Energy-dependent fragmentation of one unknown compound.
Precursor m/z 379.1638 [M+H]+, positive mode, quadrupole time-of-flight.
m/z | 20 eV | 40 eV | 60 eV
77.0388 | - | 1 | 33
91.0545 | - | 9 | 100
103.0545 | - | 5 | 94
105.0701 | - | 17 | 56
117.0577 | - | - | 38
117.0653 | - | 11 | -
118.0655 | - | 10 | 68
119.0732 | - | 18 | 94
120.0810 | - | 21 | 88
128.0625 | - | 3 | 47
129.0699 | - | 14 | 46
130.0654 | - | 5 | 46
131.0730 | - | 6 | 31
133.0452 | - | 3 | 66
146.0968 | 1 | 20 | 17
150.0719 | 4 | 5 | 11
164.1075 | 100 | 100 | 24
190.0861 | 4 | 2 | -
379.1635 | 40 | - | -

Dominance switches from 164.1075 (C10H14NO+) to 91.0545 (C7H7+) across the collision energy range.
{"fragments": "164.1075 C10H14NO+; 150.0719 C9H9FN+; 146.0968 C10H12N+; 133.0452 C9H6F+; 131.0730 C9H9N+; 130.0654 C9H8N+; 129.0699 C10H9+; 128.0625 C10H8+", "formula": "C20H21F3N2O2", "smiles": "O=C(NCCc1ccccc1C(F)(F)F)N1CCOC(c2ccccc2)C1"}
